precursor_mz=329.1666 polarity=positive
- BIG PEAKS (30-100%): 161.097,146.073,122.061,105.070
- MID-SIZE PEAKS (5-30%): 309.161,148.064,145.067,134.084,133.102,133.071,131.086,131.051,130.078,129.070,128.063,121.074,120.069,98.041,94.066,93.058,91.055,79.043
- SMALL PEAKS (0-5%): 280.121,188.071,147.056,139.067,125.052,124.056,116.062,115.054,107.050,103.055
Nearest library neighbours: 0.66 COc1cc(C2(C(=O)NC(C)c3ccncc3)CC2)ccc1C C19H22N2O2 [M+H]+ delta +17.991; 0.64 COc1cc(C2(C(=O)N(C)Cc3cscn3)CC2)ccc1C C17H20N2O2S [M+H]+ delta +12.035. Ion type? [M+H]+. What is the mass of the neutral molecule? 328.1587. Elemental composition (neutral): C19H21FN2O2. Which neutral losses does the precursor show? FH (hydrogen fluoride) to 309.161. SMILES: COc1cc(C2(C(=O)NC(C)c3ccncc3F)CC2)ccc1C. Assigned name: N-[1-(3-fluoropyridin-4-yl)ethyl]-1-(3-methoxy-4-methylphenyl)cyclopropane-1-carboxamide. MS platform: Bruker timsTOF Pro 2. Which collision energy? 40 eV. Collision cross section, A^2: 187.1.
